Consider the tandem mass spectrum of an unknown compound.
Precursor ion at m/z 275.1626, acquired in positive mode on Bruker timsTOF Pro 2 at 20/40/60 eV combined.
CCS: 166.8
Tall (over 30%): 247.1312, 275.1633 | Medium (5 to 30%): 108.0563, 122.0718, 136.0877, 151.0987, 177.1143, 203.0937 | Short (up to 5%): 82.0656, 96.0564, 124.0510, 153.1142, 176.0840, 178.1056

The [M+H]+ assignment implies a neutral mass of 275.1626 - 1.0073 = 274.1553 Da.
Filtering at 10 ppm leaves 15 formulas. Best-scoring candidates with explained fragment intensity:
C10H19FN6O2 -0.1 ppm, 74%
C11H23N4O2P -2.0 ppm, 74%
C13H18N6O +4.1 ppm, 97%
C12H22N2O5 +8.9 ppm, 61%
Fragments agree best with C13H18N6O, which has 8 rings plus double bonds and a +4.1 ppm error.
My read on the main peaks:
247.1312 C11H15N6O+, loss of ethylene (C2H4)
151.0987 C7H11N4+, loss of C6H8N2O
136.0877 C7H10N3+, loss of C6H9N3O
122.0718 C6H8N3+, loss of C7H11N3O
108.0563 C5H6N3+, loss of C8H13N3O
Structural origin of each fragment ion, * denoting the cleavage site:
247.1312 *Oc1cc(N2CCC(c3nnc[nH]3)CC2)ncn1
151.0987 *N1CCC(c2nnc[nH]2)CC1
136.0877 *CCC(CC*)c1nnc[nH]1
The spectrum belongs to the C13H18N6O compound CCOc1cc(N2CCC(c3nnc[nH]3)CC2)ncn1.
